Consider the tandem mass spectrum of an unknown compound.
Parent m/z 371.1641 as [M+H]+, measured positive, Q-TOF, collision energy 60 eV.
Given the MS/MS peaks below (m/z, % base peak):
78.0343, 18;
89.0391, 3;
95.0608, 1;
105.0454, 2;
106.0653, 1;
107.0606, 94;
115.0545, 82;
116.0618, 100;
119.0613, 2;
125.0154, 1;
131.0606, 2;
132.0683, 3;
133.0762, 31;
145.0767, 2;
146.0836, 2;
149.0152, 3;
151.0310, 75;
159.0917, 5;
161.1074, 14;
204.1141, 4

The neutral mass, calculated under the [M+H]+ assumption, is 371.1641 - 1.0073 = 370.1568 Da.
Mass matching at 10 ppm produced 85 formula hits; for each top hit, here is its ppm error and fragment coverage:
C15H20F2N6O3 +0.9 ppm, 100%
C17H26N2O5S +1.6 ppm, 100%
C18H22N6OS -2.0 ppm, 100%
C20H23ClN4O +2.1 ppm, 100%
Spectrum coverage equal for C20H23ClN4O and C15H20F2N6O3. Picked C20H23ClN4O, +2.1 ppm, RDBE 11.
Breaking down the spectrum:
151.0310 C9H8Cl+, loss of C11H16N4O
133.0762 C8H9N2+, loss of C12H15ClN2O
116.0618 C9H8+, loss of C11H16ClN4O
115.0545 C9H7+, loss of C11H17ClN4O
107.0606 C6H7N2+, loss of C14H17ClN2O
Identified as O=C(NC1CCN(c2ccccn2)CC1)NC1CCc2cc(Cl)ccc21 (molecular formula C20H23ClN4O).
